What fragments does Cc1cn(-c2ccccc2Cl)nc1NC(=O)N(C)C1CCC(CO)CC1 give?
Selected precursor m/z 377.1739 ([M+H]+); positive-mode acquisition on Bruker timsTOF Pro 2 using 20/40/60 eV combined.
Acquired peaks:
m/z 95.086: 5; m/z 130.066: 3; m/z 131.074: 3; m/z 144.139: 18; m/z 155.062: 6; m/z 164.027: 2; m/z 191.038: 3; m/z 208.065: 7; m/z 234.044: 100; m/z 265.086: 34; m/z 377.175: 17
